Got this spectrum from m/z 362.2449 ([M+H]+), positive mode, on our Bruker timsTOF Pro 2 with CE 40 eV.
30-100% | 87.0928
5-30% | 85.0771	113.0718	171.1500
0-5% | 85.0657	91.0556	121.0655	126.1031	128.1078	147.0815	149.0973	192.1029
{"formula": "C20H31N3O3", "smiles": "COc1cccc(CCCNC(=O)N2CCN(C(=O)C(C)(C)C)CC2)c1"}
